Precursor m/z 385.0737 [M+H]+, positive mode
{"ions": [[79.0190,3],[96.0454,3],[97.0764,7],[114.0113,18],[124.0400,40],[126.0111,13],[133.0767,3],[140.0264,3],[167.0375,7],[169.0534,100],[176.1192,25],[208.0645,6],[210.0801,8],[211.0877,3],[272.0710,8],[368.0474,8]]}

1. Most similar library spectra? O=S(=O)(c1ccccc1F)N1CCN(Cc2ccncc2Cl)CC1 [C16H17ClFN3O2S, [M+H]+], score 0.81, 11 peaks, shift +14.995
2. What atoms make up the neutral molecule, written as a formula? C15H17ClN4O4S
3. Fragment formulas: 272.0710 C10H14N3O4S+; 176.1192 C10H14N3+; 126.0111 C6H5ClN+
4. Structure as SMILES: NC(=O)c1ccc(S(=O)(=O)N2CCN(Cc3ccncc3Cl)CC2)o1
5. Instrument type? Bruker timsTOF Pro 2
6. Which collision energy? 40 eV
7. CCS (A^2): 181.5
